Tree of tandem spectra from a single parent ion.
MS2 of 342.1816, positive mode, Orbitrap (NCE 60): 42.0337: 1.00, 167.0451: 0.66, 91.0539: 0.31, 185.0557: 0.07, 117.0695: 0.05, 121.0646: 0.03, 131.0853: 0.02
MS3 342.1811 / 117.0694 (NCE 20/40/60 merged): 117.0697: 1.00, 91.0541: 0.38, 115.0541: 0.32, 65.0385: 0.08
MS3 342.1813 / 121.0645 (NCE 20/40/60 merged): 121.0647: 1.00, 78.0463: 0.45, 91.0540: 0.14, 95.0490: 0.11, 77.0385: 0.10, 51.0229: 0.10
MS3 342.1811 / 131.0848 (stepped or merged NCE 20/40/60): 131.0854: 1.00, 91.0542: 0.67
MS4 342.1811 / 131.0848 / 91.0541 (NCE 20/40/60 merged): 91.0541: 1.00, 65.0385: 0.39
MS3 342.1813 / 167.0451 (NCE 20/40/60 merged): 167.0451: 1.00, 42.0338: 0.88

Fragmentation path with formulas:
C19H24N3O3+, minus C10H15N3O3 gives C9H9+
C19H24N3O3+, minus C9H13N3O3 gives C10H11+, minus C3H4 gives C7H7+
C19H24N3O3+, minus C12H17N gives C7H7N2O3+
1. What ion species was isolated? [M+H]+
2. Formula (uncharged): C19H23N3O3
3. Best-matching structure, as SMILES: COc1ncnc(OC)c1C(=O)N1CCC(Cc2ccccc2)CC1
